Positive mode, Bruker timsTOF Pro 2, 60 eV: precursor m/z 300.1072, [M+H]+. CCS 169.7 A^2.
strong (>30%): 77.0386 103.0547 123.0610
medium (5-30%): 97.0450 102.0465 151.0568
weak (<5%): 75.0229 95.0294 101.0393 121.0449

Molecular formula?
C14H18FNO3S
Annotated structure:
Cc1cc(C(=O)NCC2(S(C)(=O)=O)CC2)cc(C)c1F
